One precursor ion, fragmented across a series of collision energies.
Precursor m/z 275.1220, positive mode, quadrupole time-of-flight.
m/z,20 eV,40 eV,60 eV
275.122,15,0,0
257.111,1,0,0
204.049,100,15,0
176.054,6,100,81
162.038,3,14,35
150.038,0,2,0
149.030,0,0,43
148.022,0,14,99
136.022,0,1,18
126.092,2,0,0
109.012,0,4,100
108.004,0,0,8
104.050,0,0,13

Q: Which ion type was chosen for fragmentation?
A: [M+H]+
Q: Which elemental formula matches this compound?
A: C15H18N2OS
Q: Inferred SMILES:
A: O=C(CCCc1nc2ccccc2s1)NCC1CC1
